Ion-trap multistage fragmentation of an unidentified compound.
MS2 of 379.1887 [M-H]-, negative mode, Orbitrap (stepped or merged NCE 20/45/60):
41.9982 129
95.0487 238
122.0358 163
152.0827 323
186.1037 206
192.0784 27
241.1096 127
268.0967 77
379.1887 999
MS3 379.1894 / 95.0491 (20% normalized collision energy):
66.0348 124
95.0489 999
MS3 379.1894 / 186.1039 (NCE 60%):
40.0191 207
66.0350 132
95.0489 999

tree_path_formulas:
C20H23N6O2-, minus C16H18N3O2 gives C4H5N3-
C20H23N6O2-, minus C9H11N3O2 gives C11H12N3-
formula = C20H24N6O2
smiles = Cc1cc(NC(=O)Cn2nc3n(c2=O)CCCCC3)n(Cc2ccccc2)n1
